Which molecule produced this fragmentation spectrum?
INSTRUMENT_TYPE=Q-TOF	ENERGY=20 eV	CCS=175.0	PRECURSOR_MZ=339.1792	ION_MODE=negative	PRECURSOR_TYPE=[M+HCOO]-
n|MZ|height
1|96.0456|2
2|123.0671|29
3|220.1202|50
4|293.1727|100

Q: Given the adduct [M+HCOO]-, what is the neutral mass? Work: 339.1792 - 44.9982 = 294.1810 Da.
Accurate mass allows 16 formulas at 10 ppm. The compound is C13H22N6O2 (+1.9 ppm, 6 rings plus double bonds).
Can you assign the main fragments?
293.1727 C13H21N6O2-, loss of formic acid from the adduct (CH2O2)
220.1202 C10H14N5O-, loss of C4H9NO3
123.0671 C5H7N4-, loss of C9H16N2O4
So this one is 2-{1-[(1-cyclopropyl-1H-1,2,3,4-tetrazol-5-yl)methyl]-3-hydroxypiperidin-3-yl}-N-methylacetamide, C13H22N6O2, with SMILES CNC(=O)CC1(O)CCCN(Cc2nnnn2C2CC2)C1.
Stereochemistry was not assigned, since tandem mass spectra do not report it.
